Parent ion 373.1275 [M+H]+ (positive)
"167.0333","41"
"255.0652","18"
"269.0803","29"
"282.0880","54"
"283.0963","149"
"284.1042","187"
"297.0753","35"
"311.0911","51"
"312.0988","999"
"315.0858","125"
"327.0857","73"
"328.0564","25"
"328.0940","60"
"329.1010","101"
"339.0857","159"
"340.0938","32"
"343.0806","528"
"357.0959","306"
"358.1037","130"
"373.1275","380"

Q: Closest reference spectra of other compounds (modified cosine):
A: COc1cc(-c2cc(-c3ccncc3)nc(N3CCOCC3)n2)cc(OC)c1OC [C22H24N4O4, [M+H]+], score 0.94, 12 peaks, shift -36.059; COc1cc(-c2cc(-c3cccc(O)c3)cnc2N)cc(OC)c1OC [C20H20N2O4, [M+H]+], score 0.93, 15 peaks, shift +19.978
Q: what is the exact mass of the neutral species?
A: 372.1209
Q: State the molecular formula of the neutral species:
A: C20H20O7
Q: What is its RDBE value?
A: 11
Q: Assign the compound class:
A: Flavonoids
Q: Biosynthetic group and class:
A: Shikimates and Phenylpropanoids / Flavonoids / Flavones
Q: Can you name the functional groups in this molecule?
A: methoxy, benzene ring
Q: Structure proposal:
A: COc1cc(OC)c2c(=O)cc(-c3cc(OC)c(OC)c(OC)c3)oc2c1
Q: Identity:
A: 5,7,3',4',5'-Pentamethoxyflavone
Q: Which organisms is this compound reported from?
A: Neoraputia paraensis, Murraya paniculata, Neoraputia magnifica and 1 more
Q: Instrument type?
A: Orbitrap ID-X
Q: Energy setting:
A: NCE 45%
